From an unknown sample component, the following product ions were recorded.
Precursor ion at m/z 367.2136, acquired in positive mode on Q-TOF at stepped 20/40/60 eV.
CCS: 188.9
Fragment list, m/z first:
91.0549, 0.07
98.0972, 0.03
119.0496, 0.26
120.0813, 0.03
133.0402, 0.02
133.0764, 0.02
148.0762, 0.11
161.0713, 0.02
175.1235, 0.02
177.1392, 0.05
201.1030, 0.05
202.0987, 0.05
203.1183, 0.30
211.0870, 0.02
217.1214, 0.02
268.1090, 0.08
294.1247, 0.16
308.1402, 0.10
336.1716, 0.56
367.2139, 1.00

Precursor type [M+H]+; M(neutral) = 367.2136 - 1.0073 = 366.2063 Da.
A 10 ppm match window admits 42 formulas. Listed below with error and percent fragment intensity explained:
C21H26N4O2 +2.0 ppm, 96%
C11H24F2N10O2 +3.1 ppm, 76%
C16H27ClN8 +4.4 ppm, 68%
Selected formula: C21H26N4O2 (error +2.0 ppm, RDBE 11).
Key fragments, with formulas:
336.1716 C20H22N3O2+, loss of methylamine (CH5N)
294.1247 C17H16N3O2+, loss of C4H11N
203.1183 C12H15N2O+, loss of C9H12N2O
148.0762 C9H10NO+, loss of C12H17N3O
119.0496 C8H7O+, loss of C13H20N4O
All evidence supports C21H26N4O2 with the connectivity c1(C(=O)NCc2cccc(C(=O)NC)c2)ccc(N2CCC(C)CC2)nc1.
